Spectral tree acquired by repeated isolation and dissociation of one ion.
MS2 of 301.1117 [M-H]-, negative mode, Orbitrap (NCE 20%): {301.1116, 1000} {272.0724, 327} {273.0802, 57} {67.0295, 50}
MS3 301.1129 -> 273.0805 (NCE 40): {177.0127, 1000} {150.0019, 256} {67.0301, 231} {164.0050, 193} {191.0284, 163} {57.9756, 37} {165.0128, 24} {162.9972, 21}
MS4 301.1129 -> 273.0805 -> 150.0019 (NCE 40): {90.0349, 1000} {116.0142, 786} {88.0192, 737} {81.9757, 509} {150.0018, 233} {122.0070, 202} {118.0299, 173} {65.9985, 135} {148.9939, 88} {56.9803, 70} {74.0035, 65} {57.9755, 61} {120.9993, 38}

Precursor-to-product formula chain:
C15H17N4OS- -(C2H4)-> C13H13N4OS- -(C6H9N3)-> C7H4NOS-
From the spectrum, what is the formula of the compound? C15H18N4OS
Connectivity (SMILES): CCOc1cccc2sc(NCCCn3ccnc3)nc12
